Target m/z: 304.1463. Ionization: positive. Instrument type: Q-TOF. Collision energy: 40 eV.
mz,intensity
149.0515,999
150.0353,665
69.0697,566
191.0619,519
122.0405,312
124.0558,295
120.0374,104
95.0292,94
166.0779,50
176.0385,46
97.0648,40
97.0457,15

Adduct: [M+H]+
Formula: C16H18FN3O2
Groups: amide; benzene ring; aryl fluoride
Smiles: Cc1nc(C(NC(=O)C2CCCC2)c2ccccc2F)no1
